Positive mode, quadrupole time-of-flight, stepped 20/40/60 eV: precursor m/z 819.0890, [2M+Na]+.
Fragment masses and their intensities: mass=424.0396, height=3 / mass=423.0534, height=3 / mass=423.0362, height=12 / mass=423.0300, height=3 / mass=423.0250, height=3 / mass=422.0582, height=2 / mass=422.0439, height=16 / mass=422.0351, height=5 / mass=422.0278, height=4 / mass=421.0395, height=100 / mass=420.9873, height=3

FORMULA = C18H14N4O3S2
